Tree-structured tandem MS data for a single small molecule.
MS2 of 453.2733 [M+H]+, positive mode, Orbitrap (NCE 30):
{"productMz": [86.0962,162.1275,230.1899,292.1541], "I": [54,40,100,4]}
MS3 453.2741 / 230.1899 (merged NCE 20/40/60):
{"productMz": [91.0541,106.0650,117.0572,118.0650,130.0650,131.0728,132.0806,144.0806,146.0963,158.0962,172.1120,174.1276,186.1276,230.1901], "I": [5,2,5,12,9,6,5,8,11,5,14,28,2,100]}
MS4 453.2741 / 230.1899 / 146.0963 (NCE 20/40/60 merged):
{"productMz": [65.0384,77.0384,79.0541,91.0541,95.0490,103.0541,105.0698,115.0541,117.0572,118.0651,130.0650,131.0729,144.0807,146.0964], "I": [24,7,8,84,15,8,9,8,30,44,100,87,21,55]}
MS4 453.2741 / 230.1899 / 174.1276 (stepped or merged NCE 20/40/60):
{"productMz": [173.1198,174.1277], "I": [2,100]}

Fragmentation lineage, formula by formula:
C27H37N2O4+, minus C11H13NO4 gives C16H24N+, minus C6H12 gives C10H12N+
C27H37N2O4+, minus C11H13NO4 gives C16H24N+, minus C4H8 gives C12H16N+
Chemical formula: C27H36N2O4
Candidate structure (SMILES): CCOc1cc(CC(=O)NC(CC(C)C)c2ccccc2N2CCCCC2)ccc1C(=O)O
Putative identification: Repaglinide
Where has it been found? Salvia regla
